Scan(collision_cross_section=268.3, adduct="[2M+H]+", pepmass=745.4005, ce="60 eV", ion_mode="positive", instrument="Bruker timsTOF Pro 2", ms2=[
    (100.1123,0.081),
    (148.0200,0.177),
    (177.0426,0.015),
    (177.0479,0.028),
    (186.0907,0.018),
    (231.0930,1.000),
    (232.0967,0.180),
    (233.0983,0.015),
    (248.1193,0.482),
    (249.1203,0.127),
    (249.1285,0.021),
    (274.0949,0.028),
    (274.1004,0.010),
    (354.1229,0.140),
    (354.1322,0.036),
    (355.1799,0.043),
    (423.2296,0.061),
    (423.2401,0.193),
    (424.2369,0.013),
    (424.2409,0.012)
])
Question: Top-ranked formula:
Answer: C20H25FN4O2
Question: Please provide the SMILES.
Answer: N#Cc1cc(C(=O)N2CCC(NC(=O)NC3CCCCC3)CC2)ccc1F
Question: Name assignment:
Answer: 3-[1-(3-cyano-4-fluorobenzoyl)piperidin-4-yl]-1-cyclohexylurea
